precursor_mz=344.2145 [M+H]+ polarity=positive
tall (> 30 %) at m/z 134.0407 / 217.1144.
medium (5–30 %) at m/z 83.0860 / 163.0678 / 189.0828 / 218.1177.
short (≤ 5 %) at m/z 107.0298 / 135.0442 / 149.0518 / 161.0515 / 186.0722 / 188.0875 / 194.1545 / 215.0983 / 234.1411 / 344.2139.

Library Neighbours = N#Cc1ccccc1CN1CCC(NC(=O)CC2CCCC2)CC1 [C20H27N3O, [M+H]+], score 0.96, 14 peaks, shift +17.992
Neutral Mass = 343.2060
Formula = C20H26FN3O
Fragments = 234.1411 C13H17FN3+, 217.1144 C13H14FN2+, 189.0828 C11H10FN2+, 186.0722 C12H9FN+, 163.0678 C9H8FN2+, 134.0407 C8H5FN+, 83.0860 C6H11+
Rdbe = 9
Groups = amide; tertiary amine; nitrile; benzene ring; piperidine; aryl fluoride
Smiles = N#Cc1cc(F)ccc1CN1CCC(NC(=O)CC2CCCC2)CC1
Instrument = Bruker timsTOF Pro 2
Collision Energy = 40 eV
